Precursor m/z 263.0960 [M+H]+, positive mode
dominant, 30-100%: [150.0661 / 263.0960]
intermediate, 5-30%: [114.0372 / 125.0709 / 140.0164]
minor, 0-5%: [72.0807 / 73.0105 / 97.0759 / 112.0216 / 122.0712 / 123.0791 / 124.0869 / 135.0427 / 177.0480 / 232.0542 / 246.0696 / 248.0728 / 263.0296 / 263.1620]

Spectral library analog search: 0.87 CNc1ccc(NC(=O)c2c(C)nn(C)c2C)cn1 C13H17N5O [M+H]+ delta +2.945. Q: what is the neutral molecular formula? C12H14N4OS. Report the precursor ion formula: C12H15N4OS+. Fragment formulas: 150.0661 C7H8N3O+, 140.0164 C6H6NOS+, 114.0372 C5H8NS+. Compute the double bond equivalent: 8. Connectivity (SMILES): CNc1ccc(NC(=O)c2sc(C)nc2C)cn1. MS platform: Orbitrap ID-X. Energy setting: 30% (normalized).
